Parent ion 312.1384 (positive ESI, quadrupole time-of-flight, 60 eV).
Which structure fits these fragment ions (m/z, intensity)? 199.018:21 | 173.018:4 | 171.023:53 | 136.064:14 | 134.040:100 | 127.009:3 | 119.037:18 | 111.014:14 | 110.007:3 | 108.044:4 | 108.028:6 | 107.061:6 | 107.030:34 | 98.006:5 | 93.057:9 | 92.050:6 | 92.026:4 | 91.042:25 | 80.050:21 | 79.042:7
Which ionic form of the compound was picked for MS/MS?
[M+H]+
Give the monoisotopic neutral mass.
311.1304
Looking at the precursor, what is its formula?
C14H22N3O3S+
Determine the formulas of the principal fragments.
199.018 C7H7N2O3S+; 91.042 C6H5N+; 80.050 C5H6N+
Peak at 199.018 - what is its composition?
C7H7N2O3S+
Product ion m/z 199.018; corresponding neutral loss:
C7H15N
Which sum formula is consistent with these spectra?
C14H21N3O3S
Equivalents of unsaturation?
6
Functional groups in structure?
amide, sulfonamide, pyridine
Structure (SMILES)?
Cc1ncc(S(N)(=O)=O)cc1C(=O)NCC1(C(C)C)CC1
